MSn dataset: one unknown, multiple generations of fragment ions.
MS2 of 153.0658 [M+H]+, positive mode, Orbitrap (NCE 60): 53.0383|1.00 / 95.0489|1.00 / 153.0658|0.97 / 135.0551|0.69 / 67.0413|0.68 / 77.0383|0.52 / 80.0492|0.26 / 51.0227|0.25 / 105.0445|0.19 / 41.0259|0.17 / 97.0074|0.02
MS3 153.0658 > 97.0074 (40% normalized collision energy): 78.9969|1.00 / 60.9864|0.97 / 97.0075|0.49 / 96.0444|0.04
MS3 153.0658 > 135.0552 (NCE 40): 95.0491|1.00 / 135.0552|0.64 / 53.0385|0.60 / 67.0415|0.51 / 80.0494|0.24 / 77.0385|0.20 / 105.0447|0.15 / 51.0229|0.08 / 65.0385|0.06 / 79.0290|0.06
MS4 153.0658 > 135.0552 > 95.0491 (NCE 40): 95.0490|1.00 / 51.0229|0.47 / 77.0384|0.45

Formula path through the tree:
C7H9N2O2+ -(H2O)-> C7H7N2O+ -(CN2)-> C6H7O+
Deduce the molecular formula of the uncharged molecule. C7H8N2O2. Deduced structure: O=C(O)c1n[nH]c2c1CCC2.
